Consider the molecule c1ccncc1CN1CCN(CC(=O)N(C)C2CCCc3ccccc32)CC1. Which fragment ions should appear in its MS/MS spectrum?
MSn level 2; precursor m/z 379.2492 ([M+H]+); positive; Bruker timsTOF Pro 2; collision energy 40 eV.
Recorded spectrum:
70.066 (20), 84.069 (24), 91.055 (118), 92.050 (31), 94.066 (134), 97.077 (96), 116.063 (25), 129.070 (35), 131.086 (999), 147.092 (69), 156.114 (168), 190.135 (307), 249.172 (36)
Ion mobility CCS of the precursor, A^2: 197.7
